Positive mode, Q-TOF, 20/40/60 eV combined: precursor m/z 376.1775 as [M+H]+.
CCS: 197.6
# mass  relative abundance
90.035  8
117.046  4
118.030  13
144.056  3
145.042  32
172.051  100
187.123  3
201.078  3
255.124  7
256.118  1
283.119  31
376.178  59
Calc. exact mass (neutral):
375.1695
Formula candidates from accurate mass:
C21H21N5O2 (+1.9 ppm), C16H27FN3O4P (-5.6 ppm), C26H21N3 (-8.9 ppm); 71 CHNOPSFCl formulas within 10 ppm
Neutral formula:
C21H21N5O2
Give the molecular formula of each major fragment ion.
283.119 C15H15N4O2+; 255.124 C14H15N4O+; 172.051 C9H6N3O+; 118.030 C7H4NO+; 90.035 C6H4N+
Which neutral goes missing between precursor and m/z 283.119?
C6H7N
Write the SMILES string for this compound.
O=C(Nc1ccccc1)C1CCCN(C(=O)c2ccc(-n3cncn3)cc2)C1
What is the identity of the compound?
N-phenyl-1-[4-(1H-1,2,4-triazol-1-yl)benzoyl]piperidine-3-carboxamide
